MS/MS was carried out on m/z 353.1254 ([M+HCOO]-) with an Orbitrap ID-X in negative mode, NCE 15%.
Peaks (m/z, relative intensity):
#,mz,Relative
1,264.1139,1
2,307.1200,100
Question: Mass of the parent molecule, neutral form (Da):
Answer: 308.1273
Question: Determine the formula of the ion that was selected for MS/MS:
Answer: C18H17N4O4-
Question: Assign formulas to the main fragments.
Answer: 307.1200 C17H15N4O2-
Question: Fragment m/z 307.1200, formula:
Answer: C17H15N4O2-
Question: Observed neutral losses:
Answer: CH2O2 (formic acid from the adduct) to 307.1200
Question: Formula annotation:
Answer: C17H16N4O2
Question: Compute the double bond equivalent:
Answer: 12
Question: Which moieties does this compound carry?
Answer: amide; benzene ring; imidazole
Question: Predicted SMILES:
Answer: NC(=O)Cn1c(CNC(=O)c2ccccc2)nc2ccccc21
